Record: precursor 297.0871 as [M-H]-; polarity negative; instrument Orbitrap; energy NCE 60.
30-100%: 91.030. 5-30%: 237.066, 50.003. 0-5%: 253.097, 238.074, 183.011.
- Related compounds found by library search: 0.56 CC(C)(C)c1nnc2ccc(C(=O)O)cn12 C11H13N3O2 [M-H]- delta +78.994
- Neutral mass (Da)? 298.0954
- Neutral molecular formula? C16H14N2O4
- Proposed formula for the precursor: C16H13N2O4-
- Peak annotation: 253.097 C15H13N2O2-; 237.066 C14H9N2O2-
- Which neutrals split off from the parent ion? CO2 (carbon dioxide) to 253.097
- SMILES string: CC(C)c1ccc2oc3nc(N)c(C(=O)O)cc3c(=O)c2c1
- Identified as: amlexanox
